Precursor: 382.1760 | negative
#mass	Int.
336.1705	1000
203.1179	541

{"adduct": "[M+HCOO]-", "candidate_formulas": "C12H27N5O4S (-1.7 ppm), C20H23N3O2 (-3.6 ppm), C8H20F5N9 (+4.8 ppm); 17 CHNOPSFCl formulas within 5 ppm", "formula": "C20H23N3O2", "fragments": "336.1705 C20H22N3O2-", "rdbe": "11", "smiles": "CCC(=O)N1CCCc2ccc(NC(=O)Nc3cccc(C)c3)cc21", "instrument": "Orbitrap ID-X", "collision_energy": "NCE 15"}
